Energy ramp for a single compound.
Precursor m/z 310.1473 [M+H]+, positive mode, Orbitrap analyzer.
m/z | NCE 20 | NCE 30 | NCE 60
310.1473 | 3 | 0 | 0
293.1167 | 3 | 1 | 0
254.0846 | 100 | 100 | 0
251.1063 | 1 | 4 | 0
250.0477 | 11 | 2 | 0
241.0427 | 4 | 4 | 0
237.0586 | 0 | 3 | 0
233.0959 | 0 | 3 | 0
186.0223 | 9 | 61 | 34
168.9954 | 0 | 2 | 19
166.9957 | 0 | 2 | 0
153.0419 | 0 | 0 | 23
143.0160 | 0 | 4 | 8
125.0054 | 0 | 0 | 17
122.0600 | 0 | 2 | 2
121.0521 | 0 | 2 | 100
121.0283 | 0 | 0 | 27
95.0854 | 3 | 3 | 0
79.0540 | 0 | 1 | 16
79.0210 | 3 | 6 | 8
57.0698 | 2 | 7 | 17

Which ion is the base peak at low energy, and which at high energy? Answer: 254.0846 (C12H16NO3S+) and 121.0521 (C7H7NO+), respectively.
Major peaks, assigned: 254.0846 C12H16NO3S+; 186.0223 C7H8NO3S+; 168.9954 C7H5O3S+; 125.0054 C6H5OS+; 121.0521 C7H7NO+; 79.0540 C6H7+; 57.0698 C4H9+. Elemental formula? C16H23NO3S. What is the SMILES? CC(C)(C)NC(=O)c1ccc(S(=O)(=O)C2CCCC2)cc1.
